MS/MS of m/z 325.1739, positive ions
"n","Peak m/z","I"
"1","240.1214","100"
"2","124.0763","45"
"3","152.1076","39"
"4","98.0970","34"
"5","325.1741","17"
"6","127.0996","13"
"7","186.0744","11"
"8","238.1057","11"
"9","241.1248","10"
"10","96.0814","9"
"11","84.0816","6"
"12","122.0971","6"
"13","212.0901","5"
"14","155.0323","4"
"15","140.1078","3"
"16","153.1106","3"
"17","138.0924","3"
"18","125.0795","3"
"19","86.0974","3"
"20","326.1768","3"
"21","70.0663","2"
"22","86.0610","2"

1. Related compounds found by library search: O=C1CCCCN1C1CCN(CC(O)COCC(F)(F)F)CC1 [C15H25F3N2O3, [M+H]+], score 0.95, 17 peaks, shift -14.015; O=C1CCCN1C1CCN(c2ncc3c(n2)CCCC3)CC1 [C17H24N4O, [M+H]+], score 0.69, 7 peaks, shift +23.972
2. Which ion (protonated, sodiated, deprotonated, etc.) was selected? [M+H]+
3. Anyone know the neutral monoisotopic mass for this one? 324.1661
4. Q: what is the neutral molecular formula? C14H23F3N2O3
5. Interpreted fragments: 240.1214 C10H17F3NO2+; 127.0996 C7H13NO+; 98.0970 C6H12N+
6. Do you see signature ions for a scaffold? 84.0816 = tetrahydropyridinium (piperidine type), 70.0663 = pyrrolinium (proline/pyrrolidine immonium)
7. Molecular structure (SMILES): O=C1CCCN1C1CCN(CC(O)COCC(F)(F)F)CC1
8. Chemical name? 1-{1-[2-hydroxy-3-(2,2,2-trifluoroethoxy)propyl]piperidin-4-yl}pyrrolidin-2-one
9. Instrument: Bruker timsTOF Pro 2
10. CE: 40 eV
11. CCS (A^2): 170.1
